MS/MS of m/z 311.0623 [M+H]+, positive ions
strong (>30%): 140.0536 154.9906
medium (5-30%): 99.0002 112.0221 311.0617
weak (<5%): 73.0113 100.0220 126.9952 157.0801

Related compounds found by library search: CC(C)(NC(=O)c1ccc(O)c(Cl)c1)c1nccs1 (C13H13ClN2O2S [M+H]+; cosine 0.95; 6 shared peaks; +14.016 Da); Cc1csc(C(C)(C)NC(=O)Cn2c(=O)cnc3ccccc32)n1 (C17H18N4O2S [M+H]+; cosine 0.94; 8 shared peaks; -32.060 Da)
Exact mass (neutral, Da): 310.0543
Candidate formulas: C14H15ClN2O2S (+2.4 ppm), C17H11FN2OS (-8.3 ppm), C9H17F3O4S2 (+9.6 ppm); 83 CHNOPSFCl formulas within 10 ppm
Neutral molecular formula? C14H15ClN2O2S
Equivalents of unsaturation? 8
List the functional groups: amide, phenol, benzene ring, thiazole, aryl chloride
Exam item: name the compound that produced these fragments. 3-chloro-4-hydroxy-N-[1-(5-methyl-1,3-thiazol-2-yl)propyl]benzamide
Report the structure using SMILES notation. CCC(NC(=O)c1ccc(O)c(Cl)c1)c1ncc(C)s1
MS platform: Bruker timsTOF Pro 2
Energy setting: 20/40/60 eV combined
Collision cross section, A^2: 171.9
